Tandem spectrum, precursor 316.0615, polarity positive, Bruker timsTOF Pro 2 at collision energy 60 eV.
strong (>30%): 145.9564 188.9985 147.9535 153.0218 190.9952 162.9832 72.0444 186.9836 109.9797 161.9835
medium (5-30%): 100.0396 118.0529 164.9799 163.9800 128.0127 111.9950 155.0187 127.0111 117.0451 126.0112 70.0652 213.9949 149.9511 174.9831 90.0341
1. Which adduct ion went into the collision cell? [M+H]+
2. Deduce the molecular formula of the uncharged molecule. C13H15Cl2N3O2
3. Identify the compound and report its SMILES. O=C1OCCC1N1CCN(c2ncc(Cl)cc2Cl)CC1
